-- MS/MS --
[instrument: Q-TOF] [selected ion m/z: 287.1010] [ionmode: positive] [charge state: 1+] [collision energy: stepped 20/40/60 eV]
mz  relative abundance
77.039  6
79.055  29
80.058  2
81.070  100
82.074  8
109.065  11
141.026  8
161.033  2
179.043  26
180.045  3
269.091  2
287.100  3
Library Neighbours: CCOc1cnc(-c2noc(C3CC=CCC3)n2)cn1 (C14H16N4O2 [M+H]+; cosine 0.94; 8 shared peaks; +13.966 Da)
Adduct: [M+H]+
Formula: C13H13F3N2O2
Fragments: 179.043 C6H6F3N2O+, 81.070 C6H9+, 79.055 C6H7+
Rdbe: 7
Smiles: c1(NC(=O)C2CC=CCC2)cc(C(F)(F)F)c[nH]c1=O
Name: N-[2-oxo-5-(trifluoromethyl)-1,2-dihydropyridin-3-yl]cyclohex-3-ene-1-carboxamide
